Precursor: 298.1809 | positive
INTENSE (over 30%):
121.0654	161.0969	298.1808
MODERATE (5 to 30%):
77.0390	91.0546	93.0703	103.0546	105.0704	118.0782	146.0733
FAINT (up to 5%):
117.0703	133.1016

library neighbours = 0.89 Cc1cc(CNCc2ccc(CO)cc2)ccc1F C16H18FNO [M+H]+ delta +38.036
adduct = [M+H]+
formula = C19H23NO2
smiles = CC(C)(C)c1ccc(C(=O)NCCc2ccc(O)cc2)cc1
instrument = Bruker timsTOF Pro 2
collision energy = stepped 20/40/60 eV
ccs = 179.4
